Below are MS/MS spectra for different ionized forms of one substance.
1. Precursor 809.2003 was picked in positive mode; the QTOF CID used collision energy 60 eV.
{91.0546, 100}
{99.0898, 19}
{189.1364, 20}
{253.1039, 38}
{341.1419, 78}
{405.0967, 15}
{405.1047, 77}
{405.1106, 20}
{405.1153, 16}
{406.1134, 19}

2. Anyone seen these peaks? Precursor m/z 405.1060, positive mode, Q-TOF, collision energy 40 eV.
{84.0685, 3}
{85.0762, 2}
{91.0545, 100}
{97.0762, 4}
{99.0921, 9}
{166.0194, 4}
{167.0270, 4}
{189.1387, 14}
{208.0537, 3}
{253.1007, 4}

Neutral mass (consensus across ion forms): 404.0965 from 809.2003 as [2M+H]+; 404.0987 from 405.1060 as [M+H]+
Formula	C18H20N4O3S2
Fragments	from the [M+H]+ precursor, 253.1007 C12H17N2O2S+, 167.0270 C7H7N2OS+, 99.0921 C5H11N2+, 97.0762 C5H9N2+, 91.0545 C7H7+
Smiles	O=c1[nH]c(CN2CCN(S(=O)(=O)Cc3ccccc3)CC2)nc2ccsc12
